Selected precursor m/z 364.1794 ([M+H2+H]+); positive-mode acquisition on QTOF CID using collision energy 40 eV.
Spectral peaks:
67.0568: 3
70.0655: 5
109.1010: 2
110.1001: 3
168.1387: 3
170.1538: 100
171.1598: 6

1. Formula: C19H24ClN3O2
2. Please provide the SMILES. N#Cc1ccc(NC(=O)CCN2CCC(C3CCCO3)CC2)cc1Cl
